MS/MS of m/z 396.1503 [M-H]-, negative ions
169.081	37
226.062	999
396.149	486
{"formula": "C20H23N5O2S", "fragments": "226.062 C12H8N3O2-, 169.081 C8H13N2S-", "groups": "amide; pyridine; thiazole; pyrimidine", "smiles": "CCCc1nc(NC(=O)Cc2c(C)nc(-c3cccnc3)[nH]c2=O)sc1CC", "instrument": "Bruker timsTOF Pro 2", "collision_energy": "20 eV", "ccs": "206.1"}
